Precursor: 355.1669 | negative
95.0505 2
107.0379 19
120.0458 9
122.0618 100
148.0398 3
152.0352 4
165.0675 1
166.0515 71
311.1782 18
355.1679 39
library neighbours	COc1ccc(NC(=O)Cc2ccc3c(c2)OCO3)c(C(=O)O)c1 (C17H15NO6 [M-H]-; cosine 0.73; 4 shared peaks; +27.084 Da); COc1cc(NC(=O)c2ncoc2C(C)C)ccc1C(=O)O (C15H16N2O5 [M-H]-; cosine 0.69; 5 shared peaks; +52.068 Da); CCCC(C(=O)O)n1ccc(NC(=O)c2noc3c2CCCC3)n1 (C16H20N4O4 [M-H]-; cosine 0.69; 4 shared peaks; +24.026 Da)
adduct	[M-H]-
formula	C20H24N2O4
groups	ester; amide; benzene ring; pyridine
smiles	Cc1cc(C)c(CCNC(=O)COC(=O)c2ccc(C)[nH]c2=O)c(C)c1
instrument	Bruker timsTOF Pro 2
collision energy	stepped 20/40/60 eV
ccs	178.8
